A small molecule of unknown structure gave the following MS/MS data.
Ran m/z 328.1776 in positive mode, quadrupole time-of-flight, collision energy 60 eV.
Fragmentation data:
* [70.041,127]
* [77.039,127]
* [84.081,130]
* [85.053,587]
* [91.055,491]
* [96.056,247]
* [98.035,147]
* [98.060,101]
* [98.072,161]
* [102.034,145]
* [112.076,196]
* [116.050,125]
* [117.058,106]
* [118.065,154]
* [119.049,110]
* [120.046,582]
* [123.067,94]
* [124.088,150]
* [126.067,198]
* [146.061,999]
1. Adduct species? [M+H]+
2. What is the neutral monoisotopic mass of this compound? 327.1695
3. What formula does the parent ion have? C17H22N5O2+
4. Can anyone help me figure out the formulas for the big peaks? 146.061 C9H8NO+; 126.067 C5H8N3O+; 120.046 C7H6NO+; 118.065 C8H8N+; 112.076 C6H10NO+; 98.072 C4H8N3+; 96.056 C4H6N3+; 91.055 C7H7+
5. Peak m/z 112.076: C6H10NO+
6. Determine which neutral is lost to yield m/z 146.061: C8H14N4O
7. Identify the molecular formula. C17H21N5O2
8. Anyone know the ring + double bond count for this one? 10
9. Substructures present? tertiary amine; nitrile; benzene ring; morpholine
10. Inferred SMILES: CCn1cnnc1C1CN(CCOc2ccccc2C#N)CCO1
